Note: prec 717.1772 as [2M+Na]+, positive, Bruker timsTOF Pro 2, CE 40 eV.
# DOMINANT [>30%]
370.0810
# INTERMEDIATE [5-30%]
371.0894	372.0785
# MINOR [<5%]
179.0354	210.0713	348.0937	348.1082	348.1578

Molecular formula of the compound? C18H18ClNO4
Report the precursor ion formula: C36H36Cl2N2NaO8+
Please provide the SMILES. Cc1oc(CN(C)C(=O)C2(c3cccc(Cl)c3)CC2)cc1C(=O)O
